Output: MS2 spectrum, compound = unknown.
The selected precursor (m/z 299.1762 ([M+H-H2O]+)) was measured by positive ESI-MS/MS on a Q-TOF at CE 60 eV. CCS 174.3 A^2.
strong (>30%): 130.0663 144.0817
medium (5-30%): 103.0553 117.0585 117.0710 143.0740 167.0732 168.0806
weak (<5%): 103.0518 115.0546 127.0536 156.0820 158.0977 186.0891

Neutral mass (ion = [M+H-H2O]+): 299.1762 + 17.0033 = 316.1795 Da.
Even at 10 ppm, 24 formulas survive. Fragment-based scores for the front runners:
C18H24N2O3 +2.5 ppm, 97%
C11H21FN8O2 +7.4 ppm, 97%
C13H22F2N6O -8.9 ppm, 90%
Fragment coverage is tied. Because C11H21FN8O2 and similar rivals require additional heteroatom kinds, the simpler C18H24N2O3 is chosen (+2.5 ppm; RDBE 8).
Assigned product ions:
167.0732 C12H9N+, loss of C6H14NO2
144.0817 C10H10N+, loss of C8H13NO2
143.0740 C10H9N+, loss of C8H14NO2
130.0663 C9H8N+, loss of C9H15NO2
117.0585 C8H7N+, loss of C10H16NO2
Substructures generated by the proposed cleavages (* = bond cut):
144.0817 *NCC1(*)Cc2ccccc2C1
143.0740 *NCC1(*)Cc2ccccc2C1
Hence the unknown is CC(=O)N1CCCCC1C(=O)NCC1(O)Cc2ccccc2C1, corresponding to C18H24N2O3.
